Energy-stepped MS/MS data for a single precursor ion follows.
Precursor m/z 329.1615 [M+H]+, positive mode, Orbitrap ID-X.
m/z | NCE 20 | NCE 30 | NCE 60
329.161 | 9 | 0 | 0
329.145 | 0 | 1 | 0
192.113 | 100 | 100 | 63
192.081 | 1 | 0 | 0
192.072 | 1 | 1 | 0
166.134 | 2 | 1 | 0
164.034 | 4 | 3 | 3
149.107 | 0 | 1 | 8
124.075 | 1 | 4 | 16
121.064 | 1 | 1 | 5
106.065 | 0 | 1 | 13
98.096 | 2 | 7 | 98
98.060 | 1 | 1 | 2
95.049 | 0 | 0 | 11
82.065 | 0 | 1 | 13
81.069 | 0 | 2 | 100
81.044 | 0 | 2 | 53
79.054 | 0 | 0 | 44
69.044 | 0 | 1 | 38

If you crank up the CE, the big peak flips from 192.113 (C10H14N3O+) to 81.069 (C6H9+).
FRAGMENTS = 192.113 C10H14N3O+; 124.075 C7H10NO+; 106.065 C7H8N+; 98.096 C6H12N+; 95.049 C6H7O+; 82.065 C5H8N+; 81.069 C6H9+; 81.044 C4H5N2+
FORMULA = C17H20N4O3
SMILES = O=C(Nc1ccc2c(c1)OCO2)N1CCC(Cn2cccn2)CC1
